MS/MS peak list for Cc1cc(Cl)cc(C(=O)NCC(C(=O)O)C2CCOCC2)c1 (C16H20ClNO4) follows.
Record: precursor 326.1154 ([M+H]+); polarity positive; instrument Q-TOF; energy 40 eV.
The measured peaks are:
intense at m/z 95.049, 125.015, 153.010.
moderate at m/z 77.039, 97.064.
faint at m/z 79.054, 81.070, 89.040, 93.070, 111.080, 121.065, 139.075.
CCS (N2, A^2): 177.6
